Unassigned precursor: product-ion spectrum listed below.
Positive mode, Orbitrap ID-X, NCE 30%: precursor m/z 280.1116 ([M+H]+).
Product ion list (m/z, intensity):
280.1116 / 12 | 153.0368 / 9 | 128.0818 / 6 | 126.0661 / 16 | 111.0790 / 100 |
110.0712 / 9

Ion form [M+H]+; neutral M computed as 280.1116 - 1.0073 = 279.1043.
Mass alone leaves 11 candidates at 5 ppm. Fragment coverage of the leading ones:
C13H17N3O2S +0.6 ppm, 100%
C10H18FN3O3S -3.5 ppm, 100%
C8H18ClN7S +3.7 ppm, 84%
C8H12F3N7O -4.4 ppm, 94%
C10H15F2N3O4 +4.5 ppm, 94%
Tied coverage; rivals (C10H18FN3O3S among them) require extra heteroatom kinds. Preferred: C13H17N3O2S, +0.6 ppm, RDBE 7.
Going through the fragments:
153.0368 C8H9OS+, loss of C5H9N3O
111.0790 C5H9N3+, loss of C8H9O2S
110.0712 C5H8N3+, loss of C8H10O2S
Substructures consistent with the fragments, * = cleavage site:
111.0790 *Cc1nnc(C)n1C
110.0712 *Cc1nnc(C)n1C
Compound: Cc1ccc(S(=O)(=O)Cc2nnc(C)n2C)cc1C; Formula: C13H17N3O2S
